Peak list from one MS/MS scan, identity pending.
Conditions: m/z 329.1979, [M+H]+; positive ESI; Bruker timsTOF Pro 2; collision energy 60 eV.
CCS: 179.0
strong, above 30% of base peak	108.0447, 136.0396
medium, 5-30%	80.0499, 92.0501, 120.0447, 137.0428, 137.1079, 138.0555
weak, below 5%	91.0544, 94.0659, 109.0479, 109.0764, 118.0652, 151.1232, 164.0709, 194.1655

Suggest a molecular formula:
C18H24N4O2
Annotated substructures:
amide; pyridine; piperidine; imidazole
Translate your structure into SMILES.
CCOc1nc(C)ccc1C(=O)N1CCCC(c2nccn2C)C1
Any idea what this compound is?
2-ethoxy-6-methyl-3-[3-(1-methyl-1H-imidazol-2-yl)piperidine-1-carbonyl]pyridine
